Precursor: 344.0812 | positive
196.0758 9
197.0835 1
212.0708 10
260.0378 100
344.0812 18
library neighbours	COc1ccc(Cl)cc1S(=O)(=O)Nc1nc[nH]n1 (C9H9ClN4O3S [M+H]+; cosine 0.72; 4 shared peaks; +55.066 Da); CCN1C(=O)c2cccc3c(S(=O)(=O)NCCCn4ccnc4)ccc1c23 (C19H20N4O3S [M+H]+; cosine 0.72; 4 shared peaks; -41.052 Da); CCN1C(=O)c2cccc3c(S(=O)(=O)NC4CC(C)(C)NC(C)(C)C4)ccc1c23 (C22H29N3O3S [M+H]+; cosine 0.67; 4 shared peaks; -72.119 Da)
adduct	[M+H]+
neutral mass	343.0739
candidate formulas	C15H13N5O3S (0.0 ppm), C15H10F5N3O (-1.4 ppm), C12H11F6N3O2 (-4.7 ppm); 47 CHNOPSFCl formulas within 5 ppm
formula	C15H13N5O3S
precursor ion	C15H14N5O3S+
fragments	260.0378 C13H10NO3S+; 196.0758 C13H10NO+
smiles	CCN1C(=O)c2cccc3c(S(=O)(=O)Nc4ncn[nH]4)ccc1c23
instrument	Orbitrap ID-X
collision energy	NCE 15
